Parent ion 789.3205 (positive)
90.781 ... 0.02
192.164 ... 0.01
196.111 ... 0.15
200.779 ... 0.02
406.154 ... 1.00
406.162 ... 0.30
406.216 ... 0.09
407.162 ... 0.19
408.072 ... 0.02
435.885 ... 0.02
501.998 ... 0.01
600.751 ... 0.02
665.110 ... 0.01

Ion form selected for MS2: [2M+Na]+. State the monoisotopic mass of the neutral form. 383.1667. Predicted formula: C21H25N3O2S. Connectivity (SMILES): C12(CCC1)CN(C(=O)Nc1ncc(C3CCOCC3)s1)C2c1ccccc1. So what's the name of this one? N-[5-(oxan-4-yl)-1,3-thiazol-2-yl]-1-phenyl-2-azaspiro[3.3]heptane-2-carboxamide. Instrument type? Bruker timsTOF Pro 2. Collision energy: 60 eV. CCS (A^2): 291.8.
